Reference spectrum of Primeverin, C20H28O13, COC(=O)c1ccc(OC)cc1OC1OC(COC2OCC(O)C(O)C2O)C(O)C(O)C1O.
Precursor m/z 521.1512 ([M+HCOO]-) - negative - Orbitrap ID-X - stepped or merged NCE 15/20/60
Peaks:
293.086|1.00
181.050|0.36
89.024|0.28
149.045|0.21
59.014|0.20
71.014|0.17
131.035|0.13
125.024|0.12
